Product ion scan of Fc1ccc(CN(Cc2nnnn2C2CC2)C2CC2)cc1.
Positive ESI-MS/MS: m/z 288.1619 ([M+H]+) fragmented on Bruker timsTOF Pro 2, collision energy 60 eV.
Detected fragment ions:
mz,intensity,formula
109.0454,100,C7H6F+
89.0388,3,C7H5+
83.0294,28,
Ion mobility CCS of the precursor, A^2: 165.9
